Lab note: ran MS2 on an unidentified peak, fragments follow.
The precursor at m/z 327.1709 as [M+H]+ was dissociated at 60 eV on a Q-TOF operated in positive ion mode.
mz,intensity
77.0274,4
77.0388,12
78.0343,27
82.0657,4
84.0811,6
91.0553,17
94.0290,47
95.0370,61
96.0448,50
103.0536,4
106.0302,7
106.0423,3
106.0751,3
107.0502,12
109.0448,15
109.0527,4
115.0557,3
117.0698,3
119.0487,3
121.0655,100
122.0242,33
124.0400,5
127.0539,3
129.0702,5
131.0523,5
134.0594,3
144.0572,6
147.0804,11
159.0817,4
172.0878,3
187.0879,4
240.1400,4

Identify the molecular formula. C19H22N2O3. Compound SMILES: COc1ccc(CC2CCN(C(=O)c3cc[nH]c(=O)c3)CC2)cc1.
